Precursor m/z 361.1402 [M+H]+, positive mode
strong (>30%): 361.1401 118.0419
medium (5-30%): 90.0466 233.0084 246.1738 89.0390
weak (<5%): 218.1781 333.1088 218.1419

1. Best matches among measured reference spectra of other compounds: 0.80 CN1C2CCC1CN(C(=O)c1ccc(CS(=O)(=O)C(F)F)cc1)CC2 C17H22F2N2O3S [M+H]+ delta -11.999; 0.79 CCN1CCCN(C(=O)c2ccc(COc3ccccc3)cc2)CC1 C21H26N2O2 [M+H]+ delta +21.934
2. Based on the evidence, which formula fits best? C16H22F2N2O3S
3. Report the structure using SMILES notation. O=S(=O)(Cc1ccc(C(=O)N(CCC)C2CCNC2)cc1)C(F)F
4. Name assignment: 4-(difluoromethanesulfonylmethyl)-N-propyl-N-(pyrrolidin-3-yl)benzamide
5. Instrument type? Bruker timsTOF Pro 2
6. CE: 20/40/60 eV combined
7. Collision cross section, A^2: 188.6
